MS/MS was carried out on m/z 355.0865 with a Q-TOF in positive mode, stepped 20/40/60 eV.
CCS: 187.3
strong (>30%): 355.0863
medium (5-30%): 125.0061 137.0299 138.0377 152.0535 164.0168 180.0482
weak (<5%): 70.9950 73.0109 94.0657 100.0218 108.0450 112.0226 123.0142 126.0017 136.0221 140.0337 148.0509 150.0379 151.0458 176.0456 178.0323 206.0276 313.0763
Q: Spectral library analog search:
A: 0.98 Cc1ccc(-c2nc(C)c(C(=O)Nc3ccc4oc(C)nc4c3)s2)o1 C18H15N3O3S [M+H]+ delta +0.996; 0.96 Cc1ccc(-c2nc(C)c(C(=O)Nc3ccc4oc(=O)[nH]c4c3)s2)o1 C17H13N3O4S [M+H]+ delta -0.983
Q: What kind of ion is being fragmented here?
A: [M+H]+
Q: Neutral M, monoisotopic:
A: 354.0787
Q: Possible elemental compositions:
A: C10H20F2O9S (-1.1 ppm), C17H14N4O3S (+1.6 ppm), C11H18F4O6S (+9.0 ppm); 130 CHNOPSFCl formulas within 10 ppm
Q: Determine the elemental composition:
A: C17H14N4O3S
Q: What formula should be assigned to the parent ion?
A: C17H15N4O3S+
Q: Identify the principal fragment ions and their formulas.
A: 180.0482 C9H10NOS+; 138.0377 C7H8NS+; 137.0299 C7H7NS+
Q: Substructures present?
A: amide; benzene ring; furan; imidazole; thiazole
Q: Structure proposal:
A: Cc1ccc(-c2nc(C)c(C(=O)Nc3ccc4[nH]c(=O)[nH]c4c3)s2)o1
